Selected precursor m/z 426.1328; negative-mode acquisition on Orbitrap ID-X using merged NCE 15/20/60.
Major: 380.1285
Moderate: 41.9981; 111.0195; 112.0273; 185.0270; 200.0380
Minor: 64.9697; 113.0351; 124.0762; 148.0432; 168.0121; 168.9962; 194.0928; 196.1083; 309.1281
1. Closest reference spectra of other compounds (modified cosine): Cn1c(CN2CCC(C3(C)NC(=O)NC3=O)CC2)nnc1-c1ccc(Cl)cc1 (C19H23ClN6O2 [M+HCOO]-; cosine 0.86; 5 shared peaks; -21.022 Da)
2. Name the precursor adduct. [M+HCOO]-
3. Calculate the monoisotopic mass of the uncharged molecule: 381.1358
4. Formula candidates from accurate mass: C12H21ClF5N5O (-2.3 ppm), C17H23N3O5S (-3.3 ppm), C12H27Cl2F2N5S (+3.6 ppm); 59 CHNOPSFCl formulas within 5 ppm
5. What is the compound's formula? C17H23N3O5S
6. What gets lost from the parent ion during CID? CH2O2 (formic acid from the adduct) to 380.1285
7. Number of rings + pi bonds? 8
8. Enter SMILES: COCc1ccccc1S(=O)(=O)N1CCC(C2(C)NC(=O)NC2=O)CC1
